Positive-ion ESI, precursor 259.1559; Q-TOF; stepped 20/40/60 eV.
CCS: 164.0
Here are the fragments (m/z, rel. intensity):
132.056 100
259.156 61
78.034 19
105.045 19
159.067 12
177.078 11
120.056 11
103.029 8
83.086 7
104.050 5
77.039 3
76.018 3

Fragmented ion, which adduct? [M+H]+. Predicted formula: C14H18N4O. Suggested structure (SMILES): CC1CC(CNC(=O)Cn2ncc3cccnc32)C1.
